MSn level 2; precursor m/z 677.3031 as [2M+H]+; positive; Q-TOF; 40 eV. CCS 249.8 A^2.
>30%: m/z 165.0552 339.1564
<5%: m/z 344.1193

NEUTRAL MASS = 338.1478
FORMULA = C16H22N2O6
FRAGMENTS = 339.1564 C16H23N2O6+, 165.0552 C9H9O3+
SMILES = CN(CC(=O)O)C1CN(C(=O)c2ccc(OC)cc2OC)CC1O
